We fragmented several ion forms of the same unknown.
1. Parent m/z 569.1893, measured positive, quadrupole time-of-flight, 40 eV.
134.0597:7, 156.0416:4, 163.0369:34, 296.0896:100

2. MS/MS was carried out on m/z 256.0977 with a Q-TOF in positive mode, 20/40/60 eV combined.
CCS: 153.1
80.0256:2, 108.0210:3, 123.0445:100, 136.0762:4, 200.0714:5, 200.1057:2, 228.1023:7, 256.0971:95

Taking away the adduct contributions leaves 273.1000 from 569.1893 as [2M+Na]+, 273.1010 from 256.0977 as [M+H-H2O]+.
1. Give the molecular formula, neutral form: C15H15NO4
2. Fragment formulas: from the [M+H-H2O]+ precursor, 228.1023 C14H14NO2+, 200.0714 C12H10NO2+, 136.0762 C8H10NO+, 123.0445 C7H7O2+, 108.0210 C6H4O2+
3. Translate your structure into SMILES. CCc1ccc(C(=O)N(C)c2ccccc2C(=O)O)o1
4. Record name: 2-(N-methyl-5-ethylfuran-2-amido)benzoic acid
